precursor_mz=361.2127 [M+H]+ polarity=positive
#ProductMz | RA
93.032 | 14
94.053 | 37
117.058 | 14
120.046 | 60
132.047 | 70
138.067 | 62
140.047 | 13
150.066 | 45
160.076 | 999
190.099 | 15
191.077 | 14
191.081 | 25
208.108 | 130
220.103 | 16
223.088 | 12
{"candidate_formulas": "C20H28N2O4 (+1.4 ppm), C20H28F4O (-6.1 ppm), C10H30Cl2N10 (+6.2 ppm), C12H29FN4O7 (+9.4 ppm); 40 CHNOPSFCl formulas within 10 ppm", "formula": "C20H28N2O4", "groups": "carboxylic acid; amide; benzene ring", "smiles": "Cc1ccc(NC(=O)CC2(C(=O)O)CCCCCC2)c(C(=O)N(C)C)c1", "instrument": "Bruker timsTOF Pro 2", "collision_energy": "stepped 20/40/60 eV", "ccs": "198.7"}
